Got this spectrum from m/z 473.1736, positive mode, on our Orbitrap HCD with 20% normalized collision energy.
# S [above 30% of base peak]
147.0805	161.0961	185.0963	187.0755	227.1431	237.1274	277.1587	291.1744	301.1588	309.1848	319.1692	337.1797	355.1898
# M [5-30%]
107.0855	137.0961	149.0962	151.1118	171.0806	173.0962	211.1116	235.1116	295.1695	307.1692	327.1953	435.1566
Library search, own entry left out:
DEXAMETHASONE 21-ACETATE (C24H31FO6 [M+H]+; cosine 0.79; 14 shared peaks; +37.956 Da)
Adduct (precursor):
[M+H]+
Elemental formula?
C22H30FO8P
Functional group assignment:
ketone; alcohol; phosphate; steroid-type tetracycle
Translate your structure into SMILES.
CC1CC2C3CCC4=CC(=O)C=CC4(C)C3(F)C(O)CC2(C)C1(O)C(=O)COP(=O)(O)O
